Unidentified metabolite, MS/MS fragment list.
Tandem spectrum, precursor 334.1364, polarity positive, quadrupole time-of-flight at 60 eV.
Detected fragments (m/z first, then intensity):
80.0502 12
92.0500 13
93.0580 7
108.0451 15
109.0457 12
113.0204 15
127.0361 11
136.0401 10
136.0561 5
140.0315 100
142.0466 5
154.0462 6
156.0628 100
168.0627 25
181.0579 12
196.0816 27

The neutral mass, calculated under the [M+H]+ assumption, is 334.1364 - 1.0073 = 333.1291 Da.
Candidate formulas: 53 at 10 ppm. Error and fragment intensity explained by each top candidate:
C17H17F2N3O2 +0.7 ppm, 98%
C14H18F3N3O3 -2.7 ppm, 98%
C12H18ClF2N7 +3.3 ppm, 96%
C15H22F2NO3P -4.2 ppm, 98%
Fragment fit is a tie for C17H17F2N3O2 and C14H18F3N3O3. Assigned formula C17H17F2N3O2 (+0.7 ppm, RDBE 10).
Proposed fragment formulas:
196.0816 C10H10F2N2+, loss of C7H8NO2
181.0579 C9H7F2N2+, loss of C8H11NO2
168.0627 C9H8F2N+, loss of C8H10N2O2
156.0628 C8H8F2N+, loss of C9H10N2O2
140.0315 C7H4F2N+, loss of C10H14N2O2
127.0361 C7H5F2+, loss of C10H13N3O2
113.0204 C6H3F2+, loss of C11H15N3O2
We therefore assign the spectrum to O=C(O)c1cccnc1CN1CCN(c2cc(F)ccc2F)CC1, a compound of formula C17H17F2N3O2.
